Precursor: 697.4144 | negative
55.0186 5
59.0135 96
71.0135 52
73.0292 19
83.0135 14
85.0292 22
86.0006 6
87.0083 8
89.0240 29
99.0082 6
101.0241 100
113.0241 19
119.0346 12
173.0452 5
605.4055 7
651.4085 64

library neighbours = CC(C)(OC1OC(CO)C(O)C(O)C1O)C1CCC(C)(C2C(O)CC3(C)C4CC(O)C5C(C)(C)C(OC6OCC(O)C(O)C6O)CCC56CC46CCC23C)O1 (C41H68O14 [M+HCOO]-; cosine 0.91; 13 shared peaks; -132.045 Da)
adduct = [M+HCOO]-
neutral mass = 652.4186
formula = C36H60O10
groups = carboxylic acid, alcohol, glycoside, steroid-type tetracycle
smiles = CC(O)(C(=O)O)C1CCC2(C)C1CCC1(C)C2CCC2C3(C)CCC(O)C(C)(COC4OC(CO)C(O)C(O)C4O)C3CCC21C
name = Fumihopaside A
instrument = Orbitrap ID-X
collision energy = merged NCE 15/20/60
